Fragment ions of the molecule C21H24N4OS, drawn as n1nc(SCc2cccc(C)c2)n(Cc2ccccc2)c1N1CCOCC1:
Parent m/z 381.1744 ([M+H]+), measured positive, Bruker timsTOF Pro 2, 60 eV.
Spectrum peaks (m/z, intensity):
77.039 194 C6H5+
79.054 177 C6H7+
91.055 432 C7H7+
103.055 122 C8H7+
105.070 999 C8H9+
165.071 20
Ion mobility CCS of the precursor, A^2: 190.7
